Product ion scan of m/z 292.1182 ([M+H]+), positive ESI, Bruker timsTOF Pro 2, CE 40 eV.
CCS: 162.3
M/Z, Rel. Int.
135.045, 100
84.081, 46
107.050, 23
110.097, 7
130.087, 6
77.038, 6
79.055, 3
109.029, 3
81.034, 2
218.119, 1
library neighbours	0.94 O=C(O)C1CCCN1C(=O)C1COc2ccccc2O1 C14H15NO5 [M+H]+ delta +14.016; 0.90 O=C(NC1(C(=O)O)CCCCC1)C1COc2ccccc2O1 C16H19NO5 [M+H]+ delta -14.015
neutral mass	291.1107
candidate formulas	C15H17NO5 (+0.9 ppm), C16H13N5O (-3.7 ppm), C16H18FNOS (+5.5 ppm), C6H16F3N7OS (+6.9 ppm), C13H16F3NO3 (+9.3 ppm); 27 CHNOPSFCl formulas within 10 ppm
formula	C15H17NO5
diagnostic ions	84.081 = tetrahydropyridinium (piperidine type); 77.038 = phenyl
smiles	C1CCN(C(=O)C2COc3ccccc3O2)C(C(=O)O)C1
